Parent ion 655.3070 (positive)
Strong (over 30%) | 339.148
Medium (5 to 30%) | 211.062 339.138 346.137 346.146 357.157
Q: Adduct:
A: [2M+Na]+
Q: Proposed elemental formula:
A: C18H21FN2O2
Q: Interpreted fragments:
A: 339.148 C18H21FN2NaO2+
Q: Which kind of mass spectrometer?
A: Bruker timsTOF Pro 2
Q: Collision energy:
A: 20/40/60 eV combined
Q: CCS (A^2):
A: 263.0
